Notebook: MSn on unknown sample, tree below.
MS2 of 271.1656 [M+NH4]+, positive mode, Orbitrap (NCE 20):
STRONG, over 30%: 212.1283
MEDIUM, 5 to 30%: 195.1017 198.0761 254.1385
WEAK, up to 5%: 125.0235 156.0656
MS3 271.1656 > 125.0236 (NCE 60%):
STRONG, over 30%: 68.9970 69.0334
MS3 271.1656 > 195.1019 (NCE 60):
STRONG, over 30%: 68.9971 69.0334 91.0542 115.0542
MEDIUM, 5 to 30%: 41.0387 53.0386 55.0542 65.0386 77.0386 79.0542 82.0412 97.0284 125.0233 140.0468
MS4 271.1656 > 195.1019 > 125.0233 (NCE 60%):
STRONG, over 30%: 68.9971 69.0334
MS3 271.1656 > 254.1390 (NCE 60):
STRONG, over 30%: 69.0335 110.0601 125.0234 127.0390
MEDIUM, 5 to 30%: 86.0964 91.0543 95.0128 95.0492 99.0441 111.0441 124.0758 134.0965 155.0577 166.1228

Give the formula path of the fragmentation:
C13H23N2O4+ -(C7H18N2O)-> C6H5O3+
C13H23N2O4+ -(C2H8N2O)-> C11H15O3+ -(C5H10)-> C6H5O3+
C13H23N2O4+ -(H3N)-> C13H20NO4+
{"formula": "C13H19NO4", "np_class": "Polyketides; Cyclic polyketides; 2-pyrone derivatives", "smiles": "CCC(C)C(NC(C)=O)c1cc(OC)cc(=O)o1", "name": "Campyrone A"}
